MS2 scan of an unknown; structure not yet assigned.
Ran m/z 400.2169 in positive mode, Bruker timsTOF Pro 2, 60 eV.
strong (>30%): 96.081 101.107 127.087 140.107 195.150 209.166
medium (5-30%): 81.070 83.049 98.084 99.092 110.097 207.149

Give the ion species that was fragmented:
[M+H]+
Best-fit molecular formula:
C21H29N5OS
What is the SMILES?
CN1CCN(C(=O)CC2CCN(Cc3nnc(-c4ccccc4)s3)CC2)CC1
